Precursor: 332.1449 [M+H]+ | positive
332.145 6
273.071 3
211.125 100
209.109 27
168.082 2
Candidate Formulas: C14H22FN3O3S (+3.1 ppm), C22H21NS (-5.6 ppm), C15H15F2N7 (+5.8 ppm); 51 CHNOPSFCl formulas within 10 ppm
Formula: C14H22FN3O3S
Precursor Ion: C14H23FN3O3S+
Fragments: 211.125 C11H16FN2O+; 209.109 C11H14FN2O+
Groups: methoxy; aniline nitrogen; sulfonamide; benzene ring; piperazine; aryl fluoride
Smiles: CCCNS(=O)(=O)N1CCN(c2ccc(F)cc2OC)CC1
Instrument: Bruker timsTOF Pro 2
Collision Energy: 20 eV
